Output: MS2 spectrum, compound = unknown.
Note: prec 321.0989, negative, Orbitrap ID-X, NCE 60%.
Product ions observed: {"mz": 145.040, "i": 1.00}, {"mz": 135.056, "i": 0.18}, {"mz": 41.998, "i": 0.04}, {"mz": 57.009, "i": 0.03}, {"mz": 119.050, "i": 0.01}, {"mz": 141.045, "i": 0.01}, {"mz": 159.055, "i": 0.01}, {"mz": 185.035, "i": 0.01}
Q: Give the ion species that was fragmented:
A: [M-H]-
Q: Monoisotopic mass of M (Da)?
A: 322.1066
Q: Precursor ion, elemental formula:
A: C17H13N4O3-
Q: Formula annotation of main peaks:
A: 41.998 CNO-
Q: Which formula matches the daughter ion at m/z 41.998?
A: CNO-
Q: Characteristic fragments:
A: 41.998 = cyanate
Q: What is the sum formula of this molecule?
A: C17H14N4O3
Q: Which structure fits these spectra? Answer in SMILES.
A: n1(CC(=O)NNC(=O)c2ccccc2)cnc2ccccc2c1=O
